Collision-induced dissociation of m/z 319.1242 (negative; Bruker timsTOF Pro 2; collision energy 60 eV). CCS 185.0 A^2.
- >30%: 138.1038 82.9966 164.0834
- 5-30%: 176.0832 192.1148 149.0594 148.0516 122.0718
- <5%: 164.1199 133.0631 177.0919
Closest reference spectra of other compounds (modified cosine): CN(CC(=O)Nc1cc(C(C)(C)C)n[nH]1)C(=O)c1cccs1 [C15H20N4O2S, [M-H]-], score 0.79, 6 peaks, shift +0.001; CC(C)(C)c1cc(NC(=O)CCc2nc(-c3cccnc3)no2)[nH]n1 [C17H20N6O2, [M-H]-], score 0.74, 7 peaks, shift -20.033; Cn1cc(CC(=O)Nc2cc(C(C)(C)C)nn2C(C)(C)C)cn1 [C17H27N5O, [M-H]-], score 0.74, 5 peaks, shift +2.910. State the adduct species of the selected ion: [M-H]-. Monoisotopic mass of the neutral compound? 320.1307. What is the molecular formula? C15H20N4O2S. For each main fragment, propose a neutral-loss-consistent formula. 164.0834 C8H10N3O-, 138.1038 C7H12N3-, 82.9966 C4H3S-. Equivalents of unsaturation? 8. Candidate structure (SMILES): n1[nH]c(NC(=O)C(C)NC(=O)c2cccs2)cc1C(C)(C)C.
